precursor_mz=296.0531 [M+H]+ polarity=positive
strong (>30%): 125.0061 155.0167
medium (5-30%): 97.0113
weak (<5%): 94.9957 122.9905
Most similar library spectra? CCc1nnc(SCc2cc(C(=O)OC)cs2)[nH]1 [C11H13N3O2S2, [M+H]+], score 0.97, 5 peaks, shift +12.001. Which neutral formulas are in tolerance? C8H16ClF2NO4S (+0.5 ppm), C12H13N3O2S2 (+3.1 ppm), C11H18ClNO2S2 (-3.1 ppm), C8H11ClFN5O4 (-8.6 ppm); 57 CHNOPSFCl formulas within 10 ppm. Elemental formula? C12H13N3O2S2. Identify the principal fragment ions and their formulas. 155.0167 C7H7O2S+; 125.0061 C6H5OS+; 97.0113 C5H5S+. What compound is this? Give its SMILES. COC(=O)c1csc(CSc2nnc(C3CC3)[nH]2)c1. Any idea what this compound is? methyl 5-{[(5-cyclopropyl-4H-1,2,4-triazol-3-yl)sulfanyl]methyl}thiophene-3-carboxylate. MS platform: Bruker timsTOF Pro 2. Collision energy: 40 eV. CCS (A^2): 164.2.
